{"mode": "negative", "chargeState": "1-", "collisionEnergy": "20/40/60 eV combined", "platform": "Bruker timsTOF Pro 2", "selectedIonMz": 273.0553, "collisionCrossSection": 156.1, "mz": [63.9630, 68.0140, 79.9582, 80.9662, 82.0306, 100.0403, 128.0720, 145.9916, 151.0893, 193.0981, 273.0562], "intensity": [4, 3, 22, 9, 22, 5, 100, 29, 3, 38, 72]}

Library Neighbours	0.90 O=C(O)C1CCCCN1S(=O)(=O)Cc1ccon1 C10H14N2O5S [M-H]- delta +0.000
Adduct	[M-H]-
Formula	C10H14N2O5S
Precursor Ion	C10H13N2O5S-
Smiles	O=C(O)CN(C1CCC1)S(=O)(=O)Cc1ccon1
